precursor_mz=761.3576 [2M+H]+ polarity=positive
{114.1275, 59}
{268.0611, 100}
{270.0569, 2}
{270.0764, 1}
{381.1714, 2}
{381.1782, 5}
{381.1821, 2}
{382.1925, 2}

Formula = C22H24N2O4
Fragments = 268.0611 C15H10NO4+, 114.1275 C7H16N+
Smiles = O1COc2cccc(C(=O)Nc3ccccc3C(=O)N(C)C3CCCCC3)c21
Instrument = Bruker timsTOF Pro 2
Collision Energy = 40 eV
